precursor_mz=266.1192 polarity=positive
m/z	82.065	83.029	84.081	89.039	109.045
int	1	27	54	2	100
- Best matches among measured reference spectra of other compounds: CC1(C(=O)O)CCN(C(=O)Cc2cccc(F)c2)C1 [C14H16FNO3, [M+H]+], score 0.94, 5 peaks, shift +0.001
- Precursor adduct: [M+H]+
- Formula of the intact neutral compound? C14H16FNO3
- Formula, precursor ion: C14H17FNO3+
- Can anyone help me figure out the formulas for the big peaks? 109.045 C7H6F+; 84.081 C5H10N+
- Predicted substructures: carboxylic acid; amide; benzene ring; piperidine; aryl fluoride
- Assigned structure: O=C(O)C1CCCCN1C(=O)Cc1ccc(F)cc1
- Record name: (2R)-1-[2-(4-fluorophenyl)acetyl]piperidine-2-carboxylic acid
- Which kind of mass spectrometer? Bruker timsTOF Pro 2
- Energy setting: 60 eV
- Collision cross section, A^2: 158.0
